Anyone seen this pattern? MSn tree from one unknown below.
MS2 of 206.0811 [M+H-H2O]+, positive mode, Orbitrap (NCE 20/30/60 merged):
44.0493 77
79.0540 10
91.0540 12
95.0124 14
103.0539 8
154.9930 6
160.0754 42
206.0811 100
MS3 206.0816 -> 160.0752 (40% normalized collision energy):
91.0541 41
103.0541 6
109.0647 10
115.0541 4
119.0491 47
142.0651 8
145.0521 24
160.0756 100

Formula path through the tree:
C11H12NO3+ -(CH2O2)-> C10H10NO+
Based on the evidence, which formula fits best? C11H13NO4. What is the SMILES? O=C(O)C1CCN(C(=O)c2ccco2)CC1.
